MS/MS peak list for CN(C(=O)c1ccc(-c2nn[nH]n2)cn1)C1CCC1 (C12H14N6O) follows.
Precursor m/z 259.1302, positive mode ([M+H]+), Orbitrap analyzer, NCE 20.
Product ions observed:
- intense, > 30 %: 55.0541, 177.0772, 231.1244
- moderate, 5–30 %: 159.0666, 164.0455, 205.0835, 259.1304
- faint, ≤ 5 %: 136.0505, 187.0729
